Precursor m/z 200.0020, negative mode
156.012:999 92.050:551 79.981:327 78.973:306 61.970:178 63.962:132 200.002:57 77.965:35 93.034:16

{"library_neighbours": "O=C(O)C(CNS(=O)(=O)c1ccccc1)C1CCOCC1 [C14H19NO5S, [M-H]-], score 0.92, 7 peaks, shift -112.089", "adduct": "[M-H]-", "neutral_mass": "201.0096", "formula": "C7H7NO4S", "fragments": "156.012 C6H6NO2S-, 79.981 H2NO2S-, 78.973 HNO2S-, 63.962 O2S-, 61.970 NOS-", "class": "Benzenesulfonamides", "smiles": "NS(=O)(=O)c1ccc(C(=O)O)cc1", "name": "4-Sulfamoylbenzoic acid", "instrument": "Orbitrap ID-X, MSn scans merged into one pseudo-MS2", "collision_energy": "merged NCE 20/30/40/60"}
